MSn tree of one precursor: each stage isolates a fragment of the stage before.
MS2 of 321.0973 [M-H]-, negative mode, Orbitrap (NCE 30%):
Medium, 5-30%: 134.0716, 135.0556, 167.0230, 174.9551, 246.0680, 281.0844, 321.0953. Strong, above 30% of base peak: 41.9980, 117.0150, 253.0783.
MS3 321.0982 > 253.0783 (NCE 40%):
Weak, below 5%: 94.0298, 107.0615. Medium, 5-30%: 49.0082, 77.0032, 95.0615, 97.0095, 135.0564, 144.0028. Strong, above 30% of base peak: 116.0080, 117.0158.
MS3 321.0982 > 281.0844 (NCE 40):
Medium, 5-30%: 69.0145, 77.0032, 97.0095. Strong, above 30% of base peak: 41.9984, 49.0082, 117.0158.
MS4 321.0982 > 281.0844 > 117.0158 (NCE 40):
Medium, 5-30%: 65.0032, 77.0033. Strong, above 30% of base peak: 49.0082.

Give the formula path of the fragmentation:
C12H13F4N4O2- -(F2H2)-> C12H11F2N4O2-
FORMULA	C12H14F4N4O2
SMILES	Cc1cc(C)n(CC(=O)N2N=C(C(F)F)CC2(O)C(F)F)n1
